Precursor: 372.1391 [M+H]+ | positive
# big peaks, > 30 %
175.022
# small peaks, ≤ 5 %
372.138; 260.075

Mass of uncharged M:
371.1304
Neutral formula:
C19H21N3O3S
State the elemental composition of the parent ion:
C19H22N3O3S+
Structural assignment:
Cc1ccc2sc(C(=O)N3CCOCC3c3nnc(C(C)C)o3)cc2c1
Q: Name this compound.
4-(5-methyl-1-benzothiophene-2-carbonyl)-3-[5-(propan-2-yl)-1,3,4-oxadiazol-2-yl]morpholine
MS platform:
Bruker timsTOF Pro 2
CE:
20 eV
CCS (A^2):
192.9
